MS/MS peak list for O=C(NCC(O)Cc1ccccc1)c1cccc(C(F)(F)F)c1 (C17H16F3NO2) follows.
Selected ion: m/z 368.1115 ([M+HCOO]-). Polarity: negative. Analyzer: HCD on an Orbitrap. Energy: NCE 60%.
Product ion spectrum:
strong (>30%): 44.9976 84.0084 [C3H2NO2-] 145.0262 [C7H4F3-] 230.0422
medium (5-30%): 41.9980 [CNO-] 91.0546 [C7H7-] 158.0602 [C10H8NO-] 162.0351 182.0412 201.0159 202.0474 304.0944 [C17H13F3NO-]
